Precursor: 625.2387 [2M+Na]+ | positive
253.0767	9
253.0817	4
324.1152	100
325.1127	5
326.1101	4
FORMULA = C16H19N3OS
PRECURSOR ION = C32H38N6NaO2S2+
RDBE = 9
SMILES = NC(=O)CCSc1nc2c(n1-c1ccccc1)CCCC2
INSTRUMENT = Bruker timsTOF Pro 2
COLLISION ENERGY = 60 eV
CCS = 237.4
